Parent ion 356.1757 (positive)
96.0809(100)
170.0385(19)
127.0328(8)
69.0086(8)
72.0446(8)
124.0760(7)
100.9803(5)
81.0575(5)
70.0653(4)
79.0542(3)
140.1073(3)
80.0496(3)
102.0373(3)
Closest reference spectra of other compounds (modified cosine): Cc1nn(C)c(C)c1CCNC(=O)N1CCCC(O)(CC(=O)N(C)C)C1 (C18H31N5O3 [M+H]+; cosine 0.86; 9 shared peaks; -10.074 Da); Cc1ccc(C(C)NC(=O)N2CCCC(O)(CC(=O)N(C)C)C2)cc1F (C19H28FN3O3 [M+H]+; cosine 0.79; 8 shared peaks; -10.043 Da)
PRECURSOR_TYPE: [M+H]+
Formula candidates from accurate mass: C15H25N5O3S (+1.7 ppm), C22H26ClNO (-5.3 ppm), C20H25N3OS (-9.6 ppm); 46 CHNOPSFCl formulas within 10 ppm
Elemental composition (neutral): C15H25N5O3S
Looking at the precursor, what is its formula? C15H26N5O3S+
Annotation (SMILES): CCCc1nnc(NC(=O)N2CCCC(O)(CC(=O)N(C)C)C2)s1
MS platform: Bruker timsTOF Pro 2
Energy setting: 60 eV
Collision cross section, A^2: 183.0
